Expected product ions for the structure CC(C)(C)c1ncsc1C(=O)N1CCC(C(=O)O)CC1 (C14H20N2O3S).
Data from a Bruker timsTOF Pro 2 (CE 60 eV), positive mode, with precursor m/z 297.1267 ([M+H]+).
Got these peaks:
(142.0692,31%) C7H12NS+, (140.0538,10%) C7H10NS+, (128.0706,23%) C6H10NO2+, (127.0446,49%) C6H9NS+, (126.0375,54%) C6H8NS+, (124.0225,12%) C6H6NS+, (112.0218,92%), (110.0603,30%) C6H8NO+, (99.0144,23%), (98.0060,9%), (97.0106,34%), (92.0499,8%) C6H6N+, (86.0059,26%) C3H4NS+, (84.0808,42%) C5H10N+, (82.0650,100%) C5H8N+, (80.0490,10%) C5H6N+, (79.0542,9%) C6H7+, (67.0541,69%) C5H7+, (67.0417,15%) C4H5N+, (65.0383,16%) C5H5+
